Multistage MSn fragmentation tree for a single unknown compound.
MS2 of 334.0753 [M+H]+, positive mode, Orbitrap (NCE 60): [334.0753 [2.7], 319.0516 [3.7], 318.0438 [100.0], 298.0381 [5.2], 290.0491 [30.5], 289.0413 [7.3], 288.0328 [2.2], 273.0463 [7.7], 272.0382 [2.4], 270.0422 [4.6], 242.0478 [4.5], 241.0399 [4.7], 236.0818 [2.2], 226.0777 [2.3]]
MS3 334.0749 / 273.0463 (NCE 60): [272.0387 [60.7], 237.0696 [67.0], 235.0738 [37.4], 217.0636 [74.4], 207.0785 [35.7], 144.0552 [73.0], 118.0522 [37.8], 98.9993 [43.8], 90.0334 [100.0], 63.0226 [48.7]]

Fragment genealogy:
C16H14ClFN3O2+, minus C2H5O2 gives C14H9ClFN3+
Suggest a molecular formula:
C16H13ClFN3O2
Can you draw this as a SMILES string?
COc1cc2ncnc(Nc3ccc(Cl)cc3F)c2cc1OC
